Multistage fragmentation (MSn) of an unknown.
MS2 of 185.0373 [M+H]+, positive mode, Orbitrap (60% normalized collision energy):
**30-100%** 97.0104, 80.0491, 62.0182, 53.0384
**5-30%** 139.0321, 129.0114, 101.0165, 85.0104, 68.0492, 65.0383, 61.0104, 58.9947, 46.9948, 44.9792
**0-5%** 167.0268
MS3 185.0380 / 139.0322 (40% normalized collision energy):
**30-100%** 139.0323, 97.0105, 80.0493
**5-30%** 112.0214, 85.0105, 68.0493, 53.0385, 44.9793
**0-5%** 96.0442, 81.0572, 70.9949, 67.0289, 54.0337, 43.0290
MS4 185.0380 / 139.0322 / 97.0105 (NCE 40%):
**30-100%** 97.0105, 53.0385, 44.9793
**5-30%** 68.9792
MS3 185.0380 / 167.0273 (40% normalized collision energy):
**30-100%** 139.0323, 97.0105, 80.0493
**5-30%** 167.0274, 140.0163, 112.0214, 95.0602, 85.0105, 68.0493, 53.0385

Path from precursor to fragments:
C7H9N2O2S+, minus CH2O2 gives C6H7N2S+, minus CH2N2 gives C5H5S+
C7H9N2O2S+, minus H2O gives C7H7N2OS+
1. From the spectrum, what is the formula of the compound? C7H8N2O2S
2. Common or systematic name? 2-amino-4-cyclopropyl-1,3-thiazole-5-carboxylic acid
3. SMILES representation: n1c(N)sc(C(=O)O)c1C1CC1
